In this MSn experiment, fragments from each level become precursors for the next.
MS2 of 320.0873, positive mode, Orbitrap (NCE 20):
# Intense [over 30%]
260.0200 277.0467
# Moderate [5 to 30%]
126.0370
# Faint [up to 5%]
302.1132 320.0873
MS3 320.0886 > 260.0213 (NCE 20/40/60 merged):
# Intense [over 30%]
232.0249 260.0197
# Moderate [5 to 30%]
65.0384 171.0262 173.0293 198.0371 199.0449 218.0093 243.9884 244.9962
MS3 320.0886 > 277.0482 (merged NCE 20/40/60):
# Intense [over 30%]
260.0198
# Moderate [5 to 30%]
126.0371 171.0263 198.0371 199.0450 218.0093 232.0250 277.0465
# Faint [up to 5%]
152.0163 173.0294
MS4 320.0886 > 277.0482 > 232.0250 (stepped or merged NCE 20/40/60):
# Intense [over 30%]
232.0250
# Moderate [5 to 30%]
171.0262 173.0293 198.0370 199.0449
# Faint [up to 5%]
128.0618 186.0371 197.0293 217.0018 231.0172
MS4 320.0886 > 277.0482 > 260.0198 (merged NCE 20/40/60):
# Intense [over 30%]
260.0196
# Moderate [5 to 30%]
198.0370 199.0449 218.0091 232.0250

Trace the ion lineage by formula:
C15H18N3OS2+ -(C2H8N2)-> C13H10NOS2+
C15H18N3OS2+ -(C2H5N)-> C13H13N2OS2+ -(CH3NO)-> C12H10NS2+
C15H18N3OS2+ -(C2H5N)-> C13H13N2OS2+ -(H3N)-> C13H10NOS2+
{"adduct": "[M+H]+", "formula": "C15H17N3OS2", "smiles": "O=C1NC(c2sccc2C)Nc2sc3c(c21)CCN(C)C3"}
